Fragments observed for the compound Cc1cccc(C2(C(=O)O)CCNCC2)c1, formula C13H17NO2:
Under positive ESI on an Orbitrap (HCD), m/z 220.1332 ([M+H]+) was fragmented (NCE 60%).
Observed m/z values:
strong (>30%): [42.034,56.049]
medium (5-30%): [105.069,117.069,145.101,119.085]
weak (<5%): [91.054,130.077]
